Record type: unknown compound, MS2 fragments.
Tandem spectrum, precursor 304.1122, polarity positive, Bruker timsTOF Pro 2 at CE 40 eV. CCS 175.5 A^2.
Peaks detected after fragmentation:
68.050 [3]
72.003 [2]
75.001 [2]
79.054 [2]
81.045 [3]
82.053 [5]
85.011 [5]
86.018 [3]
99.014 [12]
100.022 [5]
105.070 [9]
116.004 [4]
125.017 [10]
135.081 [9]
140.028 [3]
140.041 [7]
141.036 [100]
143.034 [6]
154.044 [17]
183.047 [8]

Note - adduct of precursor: [M+H]+
State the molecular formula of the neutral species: C15H17N3O2S
Identify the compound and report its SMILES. c1(NC(=O)COc2ccccc2CC)nnc(C2CC2)s1
